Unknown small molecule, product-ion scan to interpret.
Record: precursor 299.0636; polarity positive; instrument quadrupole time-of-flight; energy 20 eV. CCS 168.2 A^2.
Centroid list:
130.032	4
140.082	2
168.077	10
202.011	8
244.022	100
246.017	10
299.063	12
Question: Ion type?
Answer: [M+H]+
Question: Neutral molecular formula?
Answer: C11H14N4O2S2
Question: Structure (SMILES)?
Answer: C#CCNC(=O)CSc1nnc(N2CCOCC2)s1
Question: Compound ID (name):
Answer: 2-{[5-(morpholin-4-yl)-1,3,4-thiadiazol-2-yl]sulfanyl}-N-(prop-2-yn-1-yl)acetamide
